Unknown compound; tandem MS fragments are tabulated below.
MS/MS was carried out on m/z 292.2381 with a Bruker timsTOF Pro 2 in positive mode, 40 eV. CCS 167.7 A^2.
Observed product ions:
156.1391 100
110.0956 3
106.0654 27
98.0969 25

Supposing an [M+H]+ ion, M works out to 292.2381 - 1.0073 = 291.2308 Da.
Within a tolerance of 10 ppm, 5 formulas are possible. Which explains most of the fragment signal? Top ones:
C17H29N3O -0.8 ppm, 100%
C10H26FN9 +4.5 ppm, 82%
C14H30FN3O2 -4.7 ppm, 81%
C15H34NO2P -6.5 ppm, 81%
C16H34ClNO -7.1 ppm, 0%
Formula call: C17H29N3O | -0.8 ppm | RDBE 5
The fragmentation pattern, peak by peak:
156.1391 C9H18NO+, loss of C8H12N2
106.0654 C7H8N+, loss of C10H22N2O
98.0969 C6H12N+, loss of C11H18N2O
Annotation: CC(O)CN1CCC(CN(C)C(C)c2cccnc2)CC1, C17H29N3O
